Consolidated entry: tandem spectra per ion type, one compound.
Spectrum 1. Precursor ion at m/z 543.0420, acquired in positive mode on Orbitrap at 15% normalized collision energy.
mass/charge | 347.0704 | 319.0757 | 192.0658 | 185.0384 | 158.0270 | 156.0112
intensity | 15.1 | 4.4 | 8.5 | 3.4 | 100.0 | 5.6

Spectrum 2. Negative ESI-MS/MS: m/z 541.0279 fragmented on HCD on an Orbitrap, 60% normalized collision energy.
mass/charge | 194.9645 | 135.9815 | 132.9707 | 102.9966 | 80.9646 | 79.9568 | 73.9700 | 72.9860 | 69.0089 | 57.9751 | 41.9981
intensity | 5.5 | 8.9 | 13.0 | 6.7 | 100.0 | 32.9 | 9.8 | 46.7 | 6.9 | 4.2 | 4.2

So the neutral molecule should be 542.0347 from 543.0420 as [M+H]+; 542.0352 from 541.0279 as [M-H]-.
Neutral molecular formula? C18H18N6O8S3. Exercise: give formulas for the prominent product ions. from the [M+H]+ precursor, 192.0658 C10H10NO3+; 158.0270 C6H8NO2S+; 156.0112 C6H6NO2S+. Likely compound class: Lactams / Beta lactams. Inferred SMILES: c1cccc(C(O)C(=O)NC2C(=O)N3C(C(=O)O)=C(CSc4nnnn4CS(=O)(=O)O)CSC23)c1. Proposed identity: Cefonicid.
